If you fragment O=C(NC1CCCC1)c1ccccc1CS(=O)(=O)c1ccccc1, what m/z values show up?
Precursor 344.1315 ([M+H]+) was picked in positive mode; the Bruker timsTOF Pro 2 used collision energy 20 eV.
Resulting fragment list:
peak_mz = { 125.006, 195.081, 202.123, 259.043, 344.132 };
abundance = { 70, 128, 28, 999, 273 };
CCS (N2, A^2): 179.4
